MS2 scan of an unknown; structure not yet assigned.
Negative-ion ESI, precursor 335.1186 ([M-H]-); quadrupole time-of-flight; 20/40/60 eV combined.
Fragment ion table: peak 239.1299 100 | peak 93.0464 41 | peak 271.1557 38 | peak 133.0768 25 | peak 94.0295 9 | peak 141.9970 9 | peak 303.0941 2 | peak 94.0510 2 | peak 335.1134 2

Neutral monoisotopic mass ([M-H]-): 335.1186 + 1.0073 = 336.1259 Da
Against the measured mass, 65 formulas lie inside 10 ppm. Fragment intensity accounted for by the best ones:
C15H20N4O3S +0.8 ppm, 100%
C12H21FN4O4S -2.6 ppm, 100%
C13H25N2O4PS -4.1 ppm, 100%
Tie-break: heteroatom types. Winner C15H20N4O3S (+0.8 ppm, RDBE 8); runner-up C12H21FN4O4S needs more element kinds.
Assigned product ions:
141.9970 C5H4NO2S-, loss of C10H15N3O
133.0768 C8H9N2-, loss of C7H10N2O3S
93.0464 C5H5N2-, loss of C10H14N2O3S
Matched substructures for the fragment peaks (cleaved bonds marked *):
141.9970 *S(=O)(=O)c1ccccn1
93.0464 *c1nc(C)c(C)[nH]1
Solution: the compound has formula C15H20N4O3S and SMILES COC1CC(c2nc(C)c(C)[nH]2)N(S(=O)(=O)c2ccccn2)C1.
